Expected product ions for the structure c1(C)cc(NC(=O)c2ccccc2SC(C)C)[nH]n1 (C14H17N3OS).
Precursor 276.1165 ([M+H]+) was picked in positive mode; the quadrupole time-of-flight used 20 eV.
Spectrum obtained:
peaks <- data.frame(mass = c(135.027, 137.006, 161.042, 179.053, 276.117),
  I = c(71, 87, 999, 455, 21),
  annotation = c("C8H7S+", "C7H5OS+", "C10H9S+", "C10H11OS+", "C14H18N3OS+"))
